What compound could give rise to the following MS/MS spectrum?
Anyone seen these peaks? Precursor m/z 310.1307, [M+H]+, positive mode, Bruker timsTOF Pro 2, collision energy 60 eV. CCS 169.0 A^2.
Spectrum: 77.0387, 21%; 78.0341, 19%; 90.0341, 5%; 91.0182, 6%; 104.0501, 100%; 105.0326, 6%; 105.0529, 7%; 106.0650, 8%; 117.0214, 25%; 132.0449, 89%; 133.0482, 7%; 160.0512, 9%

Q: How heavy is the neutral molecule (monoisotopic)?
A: 309.1226
Q: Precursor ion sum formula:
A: C16H16N5O2+
Q: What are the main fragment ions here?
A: 160.0512 C8H6N3O+, 132.0449 C8H6NO+, 106.0650 C7H8N+, 104.0501 C7H6N+, 77.0387 C6H5+
Q: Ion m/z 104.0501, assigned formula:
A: C7H6N+
Q: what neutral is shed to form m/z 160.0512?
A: C8H10N2O
Q: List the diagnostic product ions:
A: 105.0326 = benzoyl; 77.0387 = phenyl
Q: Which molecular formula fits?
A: C16H15N5O2
Q: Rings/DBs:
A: 12
Q: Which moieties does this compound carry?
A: amide; benzene ring
Q: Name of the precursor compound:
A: 1-methyl-N-[3-(methylcarbamoyl)phenyl]-1H-1,2,3-benzotriazole-5-carboxamide
Q: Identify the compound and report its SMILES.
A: CNC(=O)c1cccc(NC(=O)c2ccc3c(c2)nnn3C)c1
